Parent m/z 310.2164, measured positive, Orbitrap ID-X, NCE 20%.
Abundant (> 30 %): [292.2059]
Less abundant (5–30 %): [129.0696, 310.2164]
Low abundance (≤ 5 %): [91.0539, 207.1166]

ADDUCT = [M+H]+
FORMULA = C21H27NO
FRAGMENTS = 292.2059 C21H26N+, 129.0696 C10H9+, 91.0539 C7H7+
RDBE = 9
CLASS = Benzenoids > Benzene and substituted derivatives > Diphenylmethanes
SMILES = OC(CCCN1CCCCC1)(c1ccccc1)c1ccccc1
NAME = Diphenidol
